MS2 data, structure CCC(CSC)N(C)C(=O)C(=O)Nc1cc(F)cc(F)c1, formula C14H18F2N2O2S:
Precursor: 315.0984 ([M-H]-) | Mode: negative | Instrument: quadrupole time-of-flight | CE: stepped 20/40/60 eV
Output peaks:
peak_mz = { 267.096, 315.099, 128.032, 142.047, 138.056, 154.011, 124.040, 213.049, 84.082, 134.006, 182.078, 113.998 };
RelativeIntensity = { 100, 85, 56, 41, 22, 19, 19, 10, 7, 5, 5, 3 };
Collision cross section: 169.1
